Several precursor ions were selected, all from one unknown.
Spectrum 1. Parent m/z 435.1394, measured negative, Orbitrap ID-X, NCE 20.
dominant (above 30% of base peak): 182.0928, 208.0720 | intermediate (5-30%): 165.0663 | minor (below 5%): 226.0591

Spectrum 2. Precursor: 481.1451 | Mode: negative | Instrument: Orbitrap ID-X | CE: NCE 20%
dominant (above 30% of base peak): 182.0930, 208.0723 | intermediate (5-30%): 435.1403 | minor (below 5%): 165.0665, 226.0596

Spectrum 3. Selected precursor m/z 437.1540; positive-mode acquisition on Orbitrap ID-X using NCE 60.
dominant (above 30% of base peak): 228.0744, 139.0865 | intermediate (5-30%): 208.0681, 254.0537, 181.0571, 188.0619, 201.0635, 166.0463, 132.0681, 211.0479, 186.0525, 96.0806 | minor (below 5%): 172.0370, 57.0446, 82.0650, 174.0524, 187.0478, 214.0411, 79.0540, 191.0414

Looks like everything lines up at 436.1467 from 435.1394 as [M-H]-; 436.1469 from 481.1451 as [M+HCOO]-; 436.1467 from 437.1540 as [M+H]+ neutral.
1. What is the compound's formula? C19H19F3N6O3
2. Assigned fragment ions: from the [M+HCOO]- precursor, 435.1403 C19H18F3N6O3-, 208.0723 C9H10N3O3-, 182.0930 C8H12N3O2-, 165.0665 C8H9N2O2-
3. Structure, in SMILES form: C1CCC2(NC(=O)NC2=O)C1CNC(=O)Nc1ccn(-c2cccc(C(F)(F)F)c2)n1
